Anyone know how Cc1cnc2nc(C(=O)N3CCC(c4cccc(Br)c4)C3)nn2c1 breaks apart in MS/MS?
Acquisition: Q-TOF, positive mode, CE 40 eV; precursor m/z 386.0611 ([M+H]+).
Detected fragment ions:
TALL | 161.046 [C7H5N4O+] 130.078 [C10H10+]
MEDIUM | 386.062 [C17H17BrN5O+] 208.997 [C10H10Br+] 190.073 [C8H8N5O+] 179.057 178.073 [C7H8N5O+] 135.067 [C6H7N4+] 129.070 [C10H9+]
SHORT | 168.965 [C7H6Br+] 115.055 [C9H7+] 93.045
CCS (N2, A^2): 186.3
